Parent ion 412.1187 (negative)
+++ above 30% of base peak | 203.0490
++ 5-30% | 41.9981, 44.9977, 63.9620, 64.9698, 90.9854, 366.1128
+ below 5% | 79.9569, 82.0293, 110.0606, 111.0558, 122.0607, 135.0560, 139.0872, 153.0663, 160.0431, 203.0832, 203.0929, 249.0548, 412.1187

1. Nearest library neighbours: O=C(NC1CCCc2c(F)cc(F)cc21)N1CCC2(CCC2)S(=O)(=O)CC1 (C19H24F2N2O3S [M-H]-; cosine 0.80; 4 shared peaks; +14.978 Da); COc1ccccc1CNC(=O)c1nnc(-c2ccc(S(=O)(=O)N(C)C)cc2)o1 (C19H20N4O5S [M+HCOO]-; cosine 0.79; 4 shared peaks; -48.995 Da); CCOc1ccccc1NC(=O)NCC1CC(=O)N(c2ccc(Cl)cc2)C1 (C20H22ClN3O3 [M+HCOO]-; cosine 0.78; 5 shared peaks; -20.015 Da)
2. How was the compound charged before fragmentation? [M+HCOO]-
3. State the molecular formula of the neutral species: C16H21N3O5S
4. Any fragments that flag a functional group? 41.9981 = cyanate
5. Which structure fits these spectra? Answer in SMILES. N1(C(=O)NCc2ccc(OC)cc2)CC2(C1)C(C(N)=O)CCS2(=O)=O
6. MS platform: Orbitrap ID-X
7. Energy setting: NCE 15/20/60 merged
